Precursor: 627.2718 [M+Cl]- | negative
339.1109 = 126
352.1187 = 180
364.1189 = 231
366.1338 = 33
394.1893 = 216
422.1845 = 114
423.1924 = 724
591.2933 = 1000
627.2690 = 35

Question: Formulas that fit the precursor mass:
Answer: C27H47F2N4O4PS (0.0 ppm), C32H36N10O2 (+0.2 ppm), C32H50ClN2O2PS (+0.8 ppm), C27H46ClFN4O7 (-2.5 ppm); 202 CHNOPSFCl formulas within 5 ppm
Question: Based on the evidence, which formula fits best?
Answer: C32H36N10O2
Question: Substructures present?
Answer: amide; tertiary amine; aniline nitrogen; benzene ring; piperazine; imidazole
Question: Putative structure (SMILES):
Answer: CN1CCN(c2ccc3nc(-c4ccc5nc(-c6cccc(OCCCC(=O)NCCCN=[N+]=[N-])c6)[nH]c5c4)[nH]c3c2)CC1
Question: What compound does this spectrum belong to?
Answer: Targapremir-210
Question: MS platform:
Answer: Orbitrap ID-X
Question: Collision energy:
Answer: merged NCE 15/20/60
